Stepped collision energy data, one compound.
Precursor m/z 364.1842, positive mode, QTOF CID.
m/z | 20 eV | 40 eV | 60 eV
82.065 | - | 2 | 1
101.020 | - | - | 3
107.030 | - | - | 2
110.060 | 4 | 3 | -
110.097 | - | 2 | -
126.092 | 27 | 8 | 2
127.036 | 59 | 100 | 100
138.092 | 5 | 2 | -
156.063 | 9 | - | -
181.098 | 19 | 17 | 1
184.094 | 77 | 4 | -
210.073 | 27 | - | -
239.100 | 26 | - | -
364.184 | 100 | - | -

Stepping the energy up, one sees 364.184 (C19H24F2N3O2+) lose its lead to 127.036 (C7H5F2+).
adduct: [M+H]+
fragments: 239.100 C12H13F2N2O+; 210.073 C11H10F2NO+; 184.094 C10H12F2N+; 181.098 C9H13N2O2+; 127.036 C7H5F2+; 126.092 C7H12NO+
formula: C19H23F2N3O2
smiles: CCc1noc(CC)c1CNC(=O)N(Cc1c(F)cccc1F)C1CC1
name: 1-cyclopropyl-3-[(3,5-diethyl-1,2-oxazol-4-yl)methyl]-1-[(2,6-difluorophenyl)methyl]urea
